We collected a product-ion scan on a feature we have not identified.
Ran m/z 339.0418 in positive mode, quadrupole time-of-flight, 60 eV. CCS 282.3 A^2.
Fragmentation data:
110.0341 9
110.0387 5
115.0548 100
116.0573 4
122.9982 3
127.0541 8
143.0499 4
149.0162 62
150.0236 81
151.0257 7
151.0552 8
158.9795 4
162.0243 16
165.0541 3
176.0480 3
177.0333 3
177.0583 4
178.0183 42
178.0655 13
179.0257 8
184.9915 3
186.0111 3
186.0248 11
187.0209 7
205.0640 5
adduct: [M+H]+
formula: C14H12Cl2N4O2
rdbe: 10
groups: amide, benzene ring, pyrazole, aryl chloride
smiles: NC(=O)c1cc(NC(=O)C2CC2c2cc(Cl)cc(Cl)c2)[nH]n1
